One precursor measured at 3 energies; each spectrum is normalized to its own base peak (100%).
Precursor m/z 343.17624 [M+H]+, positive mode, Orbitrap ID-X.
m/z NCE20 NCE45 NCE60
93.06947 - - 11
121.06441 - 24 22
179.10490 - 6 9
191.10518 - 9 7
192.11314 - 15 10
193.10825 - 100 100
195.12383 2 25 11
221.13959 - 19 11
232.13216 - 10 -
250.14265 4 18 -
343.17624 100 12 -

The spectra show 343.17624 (C18H23N4O3+) as the strongest signal at low energy, with 193.10825 (C9H13N4O+) taking its place at high energy.
Fragments	221.13959 C11H17N4O+, 195.12383 C9H15N4O+, 193.10825 C9H13N4O+, 121.06441 C8H9O+, 93.06947 C7H9+
Formula	C18H22N4O3
Smiles	CC(Oc1ccccc1)C(=O)NCc1nccc(N2CCOCC2)n1
